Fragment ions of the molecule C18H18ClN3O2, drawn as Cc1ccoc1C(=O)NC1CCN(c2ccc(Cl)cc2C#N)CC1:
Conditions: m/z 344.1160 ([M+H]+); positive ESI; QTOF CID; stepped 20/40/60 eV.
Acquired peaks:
109.0287 = 95 | 163.0061 = 13 | 165.0221 = 19 | 167.0736 = 19 | 183.0918 = 9 | 202.0422 = 9 | 219.0691 = 100 | 262.0747 = 12 | 344.1165 = 56
CCS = 179.5
